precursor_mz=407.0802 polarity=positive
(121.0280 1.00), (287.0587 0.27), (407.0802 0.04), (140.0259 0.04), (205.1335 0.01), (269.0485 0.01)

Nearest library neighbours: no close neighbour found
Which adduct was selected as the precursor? [M+H]+
Exact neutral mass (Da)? 406.0720
From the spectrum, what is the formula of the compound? C22H15ClN2O4
Compound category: Benzenoids > Benzene and substituted derivatives > Anilides
What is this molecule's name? CPPHA
Assigned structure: O=C(Nc1ccc(Cl)cc1CN1C(=O)c2ccccc2C1=O)c1ccccc1O
Which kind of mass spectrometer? Orbitrap ID-X
Which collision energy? NCE 15
